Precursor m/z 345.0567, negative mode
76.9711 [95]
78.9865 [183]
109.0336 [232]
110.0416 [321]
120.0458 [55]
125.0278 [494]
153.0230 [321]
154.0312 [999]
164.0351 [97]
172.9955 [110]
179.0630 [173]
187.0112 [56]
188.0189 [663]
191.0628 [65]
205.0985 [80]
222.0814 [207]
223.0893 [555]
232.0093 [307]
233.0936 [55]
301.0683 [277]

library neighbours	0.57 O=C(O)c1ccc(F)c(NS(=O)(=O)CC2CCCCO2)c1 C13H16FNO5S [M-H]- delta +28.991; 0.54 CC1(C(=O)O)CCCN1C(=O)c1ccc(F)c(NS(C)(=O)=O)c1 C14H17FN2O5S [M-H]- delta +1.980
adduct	[M-H]-
candidate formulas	C13H15FN2O6S (+1.4 ppm), C15H13F3O6 (-7.1 ppm), C11H15ClN6O3S (+7.2 ppm); 122 CHNOPSFCl formulas within 10 ppm
formula	C13H15FN2O6S
precursor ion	C13H14FN2O6S-
fragments	223.0893 C11H12FN2O2-; 188.0189 C7H7FNO2S-; 110.0416 C6H5FN-
rdbe	7
smiles	CS(=O)(=O)Nc1cc(C(=O)N2CCOCC2C(=O)O)ccc1F
instrument	Bruker timsTOF Pro 2
collision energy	40 eV
ccs	170.7
